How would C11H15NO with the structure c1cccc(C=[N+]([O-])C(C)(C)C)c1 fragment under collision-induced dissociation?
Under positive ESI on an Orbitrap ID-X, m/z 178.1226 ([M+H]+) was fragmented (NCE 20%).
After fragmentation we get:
Ion m/z|Relative intensity|label
57.0697|0.11|C4H9+
122.0599|1.00|C7H8NO+
